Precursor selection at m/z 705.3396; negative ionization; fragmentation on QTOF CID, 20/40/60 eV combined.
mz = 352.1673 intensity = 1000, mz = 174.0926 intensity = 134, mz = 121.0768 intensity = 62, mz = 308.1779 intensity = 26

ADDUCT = [2M-H]-
FORMULA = C20H23N3O3
PRECURSOR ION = C40H45N6O6-
FRAGMENTS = 352.1673 C20H22N3O3-, 174.0926 C11H12NO-, 121.0768 C7H9N2-
SMILES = C(=O)(O)C1CN(C(=O)C2CC(c3ccccc3)C2)CC1c1cncn1C
